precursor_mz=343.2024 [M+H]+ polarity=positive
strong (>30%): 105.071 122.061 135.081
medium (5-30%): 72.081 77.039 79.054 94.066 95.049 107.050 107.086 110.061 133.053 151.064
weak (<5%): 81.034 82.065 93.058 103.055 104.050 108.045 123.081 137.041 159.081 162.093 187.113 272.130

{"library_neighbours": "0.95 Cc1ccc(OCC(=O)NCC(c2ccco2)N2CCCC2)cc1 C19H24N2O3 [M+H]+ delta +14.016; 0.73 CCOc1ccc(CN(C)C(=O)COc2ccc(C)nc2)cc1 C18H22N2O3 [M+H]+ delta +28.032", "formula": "C20H26N2O3", "precursor_ion": "C20H27N2O3+", "fragments": "135.081 C9H11O+, 122.061 C7H8NO+, 107.086 C8H11+, 105.071 C8H9+, 94.066 C6H8N+", "diagnostic_ions": "77.039 = phenyl", "name": "2-(2,3-dimethylphenoxy)-N-[2-(furan-2-yl)-2-(pyrrolidin-1-yl)ethyl]acetamide", "smiles": "Cc1cccc(OCC(=O)NCC(c2ccco2)N2CCCC2)c1C", "instrument": "Bruker timsTOF Pro 2", "collision_energy": "40 eV", "ccs": "186.9"}
